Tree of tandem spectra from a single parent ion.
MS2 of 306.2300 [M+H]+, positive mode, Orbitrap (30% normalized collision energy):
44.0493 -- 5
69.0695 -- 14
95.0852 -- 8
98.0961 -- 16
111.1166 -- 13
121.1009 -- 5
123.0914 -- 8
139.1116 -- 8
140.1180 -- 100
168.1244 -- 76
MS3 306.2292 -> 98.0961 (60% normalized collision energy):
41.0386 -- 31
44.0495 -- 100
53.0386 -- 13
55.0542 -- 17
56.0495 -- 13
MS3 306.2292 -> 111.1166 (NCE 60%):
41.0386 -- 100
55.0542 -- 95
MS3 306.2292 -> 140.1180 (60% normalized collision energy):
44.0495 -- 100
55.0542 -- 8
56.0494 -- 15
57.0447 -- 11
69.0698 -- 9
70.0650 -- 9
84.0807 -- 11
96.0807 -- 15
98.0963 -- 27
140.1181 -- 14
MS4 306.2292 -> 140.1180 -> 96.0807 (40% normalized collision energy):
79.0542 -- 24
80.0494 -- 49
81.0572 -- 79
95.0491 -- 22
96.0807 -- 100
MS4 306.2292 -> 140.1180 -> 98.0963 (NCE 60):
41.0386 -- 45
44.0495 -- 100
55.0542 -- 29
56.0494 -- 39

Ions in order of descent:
C16H28N5O+ -(C10H16N4O)-> C6H12N+
C16H28N5O+ -(C8H13N5O)-> C8H15+
FORMULA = C16H27N5O
SMILES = O=C(CC1CCCCC1C)N1CCCC(Cc2nn[nH]n2)C1
